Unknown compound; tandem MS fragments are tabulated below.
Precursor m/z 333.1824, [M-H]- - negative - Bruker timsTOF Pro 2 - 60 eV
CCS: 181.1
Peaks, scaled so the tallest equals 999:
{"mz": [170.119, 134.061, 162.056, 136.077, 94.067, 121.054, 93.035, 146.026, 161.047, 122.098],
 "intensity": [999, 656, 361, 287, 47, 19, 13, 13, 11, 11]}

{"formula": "C18H26N2O4", "smiles": "Cc1cc(C)c(CC(=O)NC(C(=O)O)C2CCCCCC2)c(=O)[nH]1"}
